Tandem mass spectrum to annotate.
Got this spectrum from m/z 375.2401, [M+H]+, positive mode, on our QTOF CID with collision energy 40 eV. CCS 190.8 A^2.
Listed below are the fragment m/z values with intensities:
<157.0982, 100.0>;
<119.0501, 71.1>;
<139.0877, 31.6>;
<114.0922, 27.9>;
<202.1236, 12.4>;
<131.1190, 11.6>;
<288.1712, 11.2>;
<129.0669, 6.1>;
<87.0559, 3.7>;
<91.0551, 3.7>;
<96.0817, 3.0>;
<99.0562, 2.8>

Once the [M+H]+ adduct is accounted for, M = 375.2401 - 1.0073 = 374.2328 Da.
33 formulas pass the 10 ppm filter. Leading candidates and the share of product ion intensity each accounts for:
C17H31FN4O4 -0.3 ppm, 100%
C20H30N4O3 +2.8 ppm, 100%
C14H31N8O2P +5.5 ppm, 96%
C13H27FN10O2 +6.9 ppm, 100%
Fragment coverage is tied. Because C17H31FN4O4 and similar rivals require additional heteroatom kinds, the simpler C20H30N4O3 is chosen (+2.8 ppm; RDBE 8).
Can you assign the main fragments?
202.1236 C13H16NO+, loss of C7H15N3O2
157.0982 C7H13N2O2+, loss of C13H18N2O
139.0877 C7H11N2O+, loss of C13H20N2O2
119.0501 C8H7O+, loss of C12H24N4O2
114.0922 C6H12NO+, loss of C14H19N3O2
Suggested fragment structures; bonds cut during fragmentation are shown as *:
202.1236 *C1CCN(C(=O)c2ccc(C)cc2)CC1
157.0982 *C(=O)NCCN1CCC(O)C1
139.0877 *C(=O)NCCN1CCC(*)C1
119.0501 *C(=O)c1ccc(C)cc1
Structure: Cc1ccc(C(=O)N2CCC(NC(=O)NCCN3CCC(O)C3)CC2)cc1 (C20H30N4O3).
